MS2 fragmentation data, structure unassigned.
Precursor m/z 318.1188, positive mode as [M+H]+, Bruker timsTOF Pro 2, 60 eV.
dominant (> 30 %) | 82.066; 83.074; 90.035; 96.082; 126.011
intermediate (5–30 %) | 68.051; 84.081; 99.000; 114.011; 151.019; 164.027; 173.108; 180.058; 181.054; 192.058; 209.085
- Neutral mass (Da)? 317.1106
- Precursor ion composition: C14H19ClF2N3O+
- Give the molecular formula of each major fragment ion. 96.082 C6H10N+; 90.035 C3H5FNO+; 82.066 C5H8N+
- The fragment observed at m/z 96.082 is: C6H10N+
- Single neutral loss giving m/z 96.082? C8H9ClF2N2O
- Fingerprint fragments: 84.081 = tetrahydropyridinium (piperidine type)
- Which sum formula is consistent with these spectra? C14H18ClF2N3O
- Calc. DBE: 6
- Detected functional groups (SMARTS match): amide, tertiary amine, pyridine, piperidine, aryl chloride
- Propose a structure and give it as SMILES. O=C(NCC(F)F)C1CCCCN1Cc1ncccc1Cl
